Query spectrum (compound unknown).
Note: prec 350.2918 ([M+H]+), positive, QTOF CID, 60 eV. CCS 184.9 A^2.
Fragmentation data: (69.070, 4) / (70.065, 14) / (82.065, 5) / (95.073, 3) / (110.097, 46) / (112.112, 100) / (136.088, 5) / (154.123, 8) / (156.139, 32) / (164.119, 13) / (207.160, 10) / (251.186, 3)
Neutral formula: C19H35N5O. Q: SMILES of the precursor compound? Cc1nc(C)n(CC2CCCN(CC(O)CN3CCC(C)CC3)C2)n1.
